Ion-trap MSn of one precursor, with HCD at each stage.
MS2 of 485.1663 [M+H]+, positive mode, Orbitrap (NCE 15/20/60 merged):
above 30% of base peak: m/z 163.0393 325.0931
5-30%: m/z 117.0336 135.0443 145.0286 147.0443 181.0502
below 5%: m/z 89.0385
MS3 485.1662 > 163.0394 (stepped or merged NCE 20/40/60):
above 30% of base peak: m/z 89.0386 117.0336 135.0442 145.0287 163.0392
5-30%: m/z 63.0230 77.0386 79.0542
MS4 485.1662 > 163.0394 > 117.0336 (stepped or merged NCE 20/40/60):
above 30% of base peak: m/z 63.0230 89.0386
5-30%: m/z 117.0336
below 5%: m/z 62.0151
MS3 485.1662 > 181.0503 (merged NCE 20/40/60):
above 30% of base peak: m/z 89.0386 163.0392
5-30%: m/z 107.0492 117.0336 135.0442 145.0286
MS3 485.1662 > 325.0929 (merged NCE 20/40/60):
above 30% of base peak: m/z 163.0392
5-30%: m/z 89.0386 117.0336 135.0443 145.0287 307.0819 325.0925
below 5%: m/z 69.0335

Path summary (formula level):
C22H29O12+ -(C13H22O9)-> C9H7O3+ -(CH2O2)-> C8H5O+
C22H29O12+ -(C13H20O8)-> C9H9O4+
C22H29O12+ -(C7H12O4)-> C15H17O8+
Anyone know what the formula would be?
C22H28O12
Ontology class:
Phenylpropanoids and polyketides > Cinnamic acids and derivatives > Hydroxycinnamic acids and derivatives
Putative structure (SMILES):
CC(COC1OC(COC(=O)C=Cc2ccc(O)c(O)c2)C(O)C(O)C1O)C1(O)COC(=O)C1
